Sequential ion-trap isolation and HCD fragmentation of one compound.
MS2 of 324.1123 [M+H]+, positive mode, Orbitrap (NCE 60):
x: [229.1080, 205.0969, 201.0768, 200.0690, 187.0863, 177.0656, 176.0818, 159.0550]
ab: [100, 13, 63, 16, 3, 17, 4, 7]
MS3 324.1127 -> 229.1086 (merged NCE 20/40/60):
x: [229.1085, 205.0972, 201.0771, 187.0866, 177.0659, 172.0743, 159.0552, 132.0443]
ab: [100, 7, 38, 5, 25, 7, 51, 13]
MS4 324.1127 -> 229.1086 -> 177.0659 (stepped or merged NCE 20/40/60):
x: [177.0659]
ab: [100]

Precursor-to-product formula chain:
C13H18N5O3S+ -(CH5NO2S)-> C12H13N4O+
Question: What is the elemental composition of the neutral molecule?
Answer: C13H17N5O3S
Question: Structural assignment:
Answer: CCOc1ccc2nc(NC(N)=NS(C)(=O)=O)nc(C)c2c1
